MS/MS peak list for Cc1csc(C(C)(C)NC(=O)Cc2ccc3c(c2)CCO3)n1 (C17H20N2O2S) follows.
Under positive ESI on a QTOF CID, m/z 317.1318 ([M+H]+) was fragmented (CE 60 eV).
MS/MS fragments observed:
**+++ (> 30 %)** 133.0655 [C9H9O+] 140.0536 [C7H10NS+]
**++ (5–30 %)** 73.0117 100.0222 [C4H6NS+] 105.0708 [C8H9+] 112.0221
**+ (≤ 5 %)** 68.0505 [C4H6N+] 72.0039 77.0394 [C6H5+] 79.0550 [C6H7+] 103.0552 [C8H7+]
